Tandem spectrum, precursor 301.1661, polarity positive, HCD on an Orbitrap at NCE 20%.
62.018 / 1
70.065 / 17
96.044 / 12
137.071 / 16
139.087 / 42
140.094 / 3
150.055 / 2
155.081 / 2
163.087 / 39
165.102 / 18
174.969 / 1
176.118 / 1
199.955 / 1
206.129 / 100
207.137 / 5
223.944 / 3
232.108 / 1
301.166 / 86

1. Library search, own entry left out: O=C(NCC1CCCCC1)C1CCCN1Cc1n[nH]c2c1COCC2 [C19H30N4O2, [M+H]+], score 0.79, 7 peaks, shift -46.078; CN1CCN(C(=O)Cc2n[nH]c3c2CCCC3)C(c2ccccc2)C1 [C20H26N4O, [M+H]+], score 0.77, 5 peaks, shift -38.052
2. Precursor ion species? [M+H]+
3. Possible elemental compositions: C16H20N4O2 (+0.7 ppm), C12H25FO7 (+1.3 ppm), C9H20N10S (-1.6 ppm), C16H28OS2 (+2.2 ppm); 13 CHNOPSFCl formulas within 5 ppm
4. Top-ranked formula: C16H20N4O2
5. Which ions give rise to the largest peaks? 206.129 C11H16N3O+, 163.087 C9H11N2O+, 139.087 C7H11N2O+
6. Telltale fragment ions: 70.065 = pyrrolinium (proline/pyrrolidine immonium)
7. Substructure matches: tertiary amine, pyridine, pyrrolidine, pyrazole
8. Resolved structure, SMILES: c1cncc(OC2CCN(Cc3n[nH]c4c3COCC4)C2)c1
